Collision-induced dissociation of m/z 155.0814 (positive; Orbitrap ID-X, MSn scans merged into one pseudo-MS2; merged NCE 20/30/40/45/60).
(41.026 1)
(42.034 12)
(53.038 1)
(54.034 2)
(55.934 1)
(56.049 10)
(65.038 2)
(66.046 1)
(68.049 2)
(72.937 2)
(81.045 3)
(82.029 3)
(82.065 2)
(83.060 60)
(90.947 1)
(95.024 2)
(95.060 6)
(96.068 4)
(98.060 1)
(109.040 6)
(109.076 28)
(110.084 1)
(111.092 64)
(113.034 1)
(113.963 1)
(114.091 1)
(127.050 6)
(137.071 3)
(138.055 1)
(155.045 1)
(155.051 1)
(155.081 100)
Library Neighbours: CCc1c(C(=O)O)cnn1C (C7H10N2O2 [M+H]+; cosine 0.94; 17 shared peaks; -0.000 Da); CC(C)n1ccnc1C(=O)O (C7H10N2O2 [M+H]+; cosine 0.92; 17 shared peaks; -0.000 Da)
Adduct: [M+H]+
Candidate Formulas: C7H10N2O2 (-0.7 ppm)
Formula: C7H10N2O2
Fragments: 127.050 C5H7N2O2+, 111.092 C6H11N2+, 109.076 C6H9N2+, 95.060 C5H7N2+, 83.060 C4H7N2+
Neutral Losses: C2H4 (ethylene) to 127.050, CO2 (carbon dioxide) to 111.092, CH2O2 (formic acid (or H2O + CO)) to 109.076
Smiles: C(=O)(O)c1cn(C)nc1CC
